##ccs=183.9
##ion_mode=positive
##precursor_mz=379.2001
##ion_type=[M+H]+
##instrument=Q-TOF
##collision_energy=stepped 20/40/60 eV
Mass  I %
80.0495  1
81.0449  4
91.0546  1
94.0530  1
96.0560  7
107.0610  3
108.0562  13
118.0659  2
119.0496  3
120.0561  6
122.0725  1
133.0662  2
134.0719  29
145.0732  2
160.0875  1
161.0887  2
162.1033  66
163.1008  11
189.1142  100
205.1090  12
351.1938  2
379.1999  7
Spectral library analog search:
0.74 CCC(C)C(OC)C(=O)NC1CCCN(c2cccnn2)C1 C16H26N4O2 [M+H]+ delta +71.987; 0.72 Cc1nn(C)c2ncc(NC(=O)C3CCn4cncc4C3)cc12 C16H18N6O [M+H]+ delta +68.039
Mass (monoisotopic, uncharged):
378.1917
Which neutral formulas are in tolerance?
C20H30ClF3O (-2.4 ppm), C13H24F2N8O3 (-3.0 ppm), C19H22N8O (+3.1 ppm), C20H27FN2O4 (-7.0 ppm); 62 CHNOPSFCl formulas within 10 ppm
Chemical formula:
C19H22N8O
Which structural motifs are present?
amide, benzene ring, piperidine
Write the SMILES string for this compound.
c1cc(-c2nnn(CC(=O)NC3CCCN(c4cccnn4)C3)n2)ccc1C
Common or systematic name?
2-[5-(4-methylphenyl)-2H-1,2,3,4-tetrazol-2-yl]-N-[1-(pyridazin-3-yl)piperidin-3-yl]acetamide
